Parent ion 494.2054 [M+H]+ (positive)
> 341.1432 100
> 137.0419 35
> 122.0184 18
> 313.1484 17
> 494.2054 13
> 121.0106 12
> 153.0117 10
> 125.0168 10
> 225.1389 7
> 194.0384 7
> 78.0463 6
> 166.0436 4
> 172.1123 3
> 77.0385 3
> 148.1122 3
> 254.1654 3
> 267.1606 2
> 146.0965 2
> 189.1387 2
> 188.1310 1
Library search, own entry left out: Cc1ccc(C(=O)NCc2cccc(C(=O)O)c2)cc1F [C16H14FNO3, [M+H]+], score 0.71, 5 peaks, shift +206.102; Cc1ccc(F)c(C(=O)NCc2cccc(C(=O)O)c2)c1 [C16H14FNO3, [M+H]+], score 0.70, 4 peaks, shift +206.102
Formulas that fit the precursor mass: C26H31N5OS2 (+2.3 ppm), C19H41Cl2N3O3S2 (+3.0 ppm), C31H25F2N3O (+3.2 ppm), C24H33FN3O3PS (+3.4 ppm), C23H41ClNO2PS2 (-4.8 ppm); 129 CHNOPSFCl formulas within 5 ppm
Suggest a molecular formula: C26H31N5OS2
Formula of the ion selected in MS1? C26H32N5OS2+
Fragment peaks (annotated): 341.1432 C18H21N4OS+; 313.1484 C17H21N4S+; 137.0419 C8H9S+; 122.0184 C7H6S+; 121.0106 C7H5S+
Mass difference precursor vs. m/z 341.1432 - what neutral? C8H11NS
Hallmark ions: 77.0385 = phenyl
Any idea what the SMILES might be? CSc1ccc(CNC(=O)CSc2nccc(N3CCN(c4cc(C)ccc4C)CC3)n2)cc1
MS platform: Orbitrap ID-X, MSn scans merged into one pseudo-MS2
Which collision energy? merged NCE 20/30/40/60
